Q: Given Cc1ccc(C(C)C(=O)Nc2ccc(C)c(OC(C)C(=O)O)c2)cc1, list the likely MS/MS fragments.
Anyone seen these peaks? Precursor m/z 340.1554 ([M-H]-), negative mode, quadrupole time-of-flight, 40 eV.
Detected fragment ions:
|Peak m/z|Relative|
|-----|-----|
|122.062|100|
|268.134|39|
|148.040|17|
|134.025|2|
Ion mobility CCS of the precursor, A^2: 199.6
